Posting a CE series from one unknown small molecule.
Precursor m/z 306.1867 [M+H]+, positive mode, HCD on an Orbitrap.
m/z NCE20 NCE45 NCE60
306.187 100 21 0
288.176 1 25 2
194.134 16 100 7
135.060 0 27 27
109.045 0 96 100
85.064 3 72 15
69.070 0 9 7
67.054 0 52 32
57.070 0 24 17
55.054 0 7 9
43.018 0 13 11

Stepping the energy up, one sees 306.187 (C18H25FNO2+) lose its lead to 109.045 (C7H6F+).
Fragments	288.176 C18H23FNO+; 194.134 C12H17FN+; 135.060 C9H8F+; 109.045 C7H6F+; 85.064 C5H9O+; 67.054 C5H7+; 57.070 C4H9+; 43.018 C2H3O+
Formula	C18H24FNO2
Smiles	C1CCCN(C(=O)C2CCOCC2)CC1c1ccc(F)cc1
